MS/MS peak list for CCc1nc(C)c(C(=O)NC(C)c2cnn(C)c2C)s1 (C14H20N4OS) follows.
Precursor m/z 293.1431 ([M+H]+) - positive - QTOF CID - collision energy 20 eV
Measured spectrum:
97.0762/5 = C5H9N2+
123.0923/100 = C7H11N2+
154.0329/8 = C7H8NOS+
171.0594/39 = C7H11N2OS+
173.0558/3
197.0751/4 = C9H13N2OS+
293.1440/41 = C14H21N4OS+
CCS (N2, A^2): 177.3
